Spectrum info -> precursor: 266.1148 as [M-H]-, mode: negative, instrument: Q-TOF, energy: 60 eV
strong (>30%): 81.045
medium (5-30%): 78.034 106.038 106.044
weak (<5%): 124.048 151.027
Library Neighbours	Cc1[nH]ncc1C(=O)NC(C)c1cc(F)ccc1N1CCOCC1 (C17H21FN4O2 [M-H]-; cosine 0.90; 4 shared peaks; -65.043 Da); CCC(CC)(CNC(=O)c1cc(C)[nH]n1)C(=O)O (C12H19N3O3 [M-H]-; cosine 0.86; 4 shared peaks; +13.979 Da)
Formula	C12H17N3O4
Smiles	Cc1cc(C(=O)NCC2(C(=O)O)CCOCC2)n[nH]1
